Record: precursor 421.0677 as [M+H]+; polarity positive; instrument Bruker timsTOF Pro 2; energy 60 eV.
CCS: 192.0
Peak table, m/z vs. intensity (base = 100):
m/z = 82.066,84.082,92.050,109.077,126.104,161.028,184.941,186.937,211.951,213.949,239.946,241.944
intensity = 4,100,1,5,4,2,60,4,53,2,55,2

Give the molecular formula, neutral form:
C18H18BrFN4O2
Give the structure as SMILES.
CCc1nc(C2CCCCN2C(=O)c2cc3c(F)cc(Br)cc3[nH]2)no1
